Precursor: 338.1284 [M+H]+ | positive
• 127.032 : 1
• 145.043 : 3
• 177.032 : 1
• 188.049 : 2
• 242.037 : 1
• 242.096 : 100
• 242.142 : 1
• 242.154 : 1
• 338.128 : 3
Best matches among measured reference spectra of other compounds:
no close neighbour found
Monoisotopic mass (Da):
337.1209
Formula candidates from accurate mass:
C14H19N5O3S (+0.8 ppm), C9H22F2N3O6P (-0.9 ppm), C22H15N3O (-1.2 ppm); 31 CHNOPSFCl formulas within 5 ppm
Formula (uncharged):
C14H19N5O3S
Which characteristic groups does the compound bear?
sulfonamide, piperidine, imidazole, pyrimidine
Write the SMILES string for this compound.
Cc1nc(S(=O)(=O)N2CCCC(Oc3ncccn3)C2)cn1C
MS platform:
Orbitrap ID-X
Collision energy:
NCE 20
